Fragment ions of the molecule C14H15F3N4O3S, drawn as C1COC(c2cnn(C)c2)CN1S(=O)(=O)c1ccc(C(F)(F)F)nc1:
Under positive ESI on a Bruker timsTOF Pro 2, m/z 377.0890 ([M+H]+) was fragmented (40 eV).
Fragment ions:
+++ [above 30% of base peak]:
136.087 / 167.105
++ [5-30%]:
146.021 / 109.076 / 84.044 / 111.056 / 83.060 / 166.098 / 95.061 / 107.061 / 125.071 / 164.082 / 123.079 / 253.026
+ [below 5%]:
105.045 / 148.087
CCS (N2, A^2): 186.0
